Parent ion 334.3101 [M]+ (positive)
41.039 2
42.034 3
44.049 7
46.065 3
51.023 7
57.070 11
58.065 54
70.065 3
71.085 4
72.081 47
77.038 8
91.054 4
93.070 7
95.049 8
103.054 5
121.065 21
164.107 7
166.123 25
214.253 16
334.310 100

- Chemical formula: C22H40NO+
- Report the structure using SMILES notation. C(CCCCCCC)CCCC[N+](C)(C)CCOc1ccccc1
- Identify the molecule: Domiphen
- Instrument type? Orbitrap ID-X, MSn scans merged into one pseudo-MS2
- Energy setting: merged NCE 20/40/45/60
